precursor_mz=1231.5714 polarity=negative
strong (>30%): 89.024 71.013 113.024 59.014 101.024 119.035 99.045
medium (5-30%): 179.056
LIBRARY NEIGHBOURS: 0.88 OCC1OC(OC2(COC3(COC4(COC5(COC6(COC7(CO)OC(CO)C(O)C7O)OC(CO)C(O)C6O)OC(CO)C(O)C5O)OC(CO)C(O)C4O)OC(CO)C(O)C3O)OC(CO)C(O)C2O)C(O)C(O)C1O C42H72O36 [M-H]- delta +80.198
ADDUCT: [M-H]-
FORMULA: C59H92O27
FRAGMENTS: 113.024 C5H5O3-, 89.024 C3H5O3-, 71.013 C3H3O2-
SMILES: OC1C(O)C2(C)C(=CCC3C4(C)CCC(OC5OC(C(=O)O)C(O)C(OC6OCC(O)C(OC7OCC(O)C(O)C7O)C6O)C5OC5OC(CO)C(O)C(O)C5O)C(C)(C)C4CCC32C)C2CC(C)(C)C(OC(=O)C(C)=CC)C(OC(C)=O)C21CO
INSTRUMENT: Orbitrap ID-X
COLLISION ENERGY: stepped or merged NCE 20/30/60
